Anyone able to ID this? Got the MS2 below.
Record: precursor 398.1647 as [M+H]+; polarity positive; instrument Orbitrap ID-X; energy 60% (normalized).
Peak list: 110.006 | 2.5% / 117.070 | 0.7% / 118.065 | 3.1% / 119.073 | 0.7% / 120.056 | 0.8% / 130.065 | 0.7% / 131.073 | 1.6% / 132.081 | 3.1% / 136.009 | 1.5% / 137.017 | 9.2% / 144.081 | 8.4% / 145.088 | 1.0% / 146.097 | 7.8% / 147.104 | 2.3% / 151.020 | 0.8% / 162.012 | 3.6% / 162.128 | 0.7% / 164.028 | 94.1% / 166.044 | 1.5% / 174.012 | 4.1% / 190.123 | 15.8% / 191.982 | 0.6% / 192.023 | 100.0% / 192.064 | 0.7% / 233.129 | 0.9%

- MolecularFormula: C20H23N5O2S
- Deduced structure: c12nccnc1c(NC)c(C(=O)NCCc1ccccc1N1CCOCC1)s2
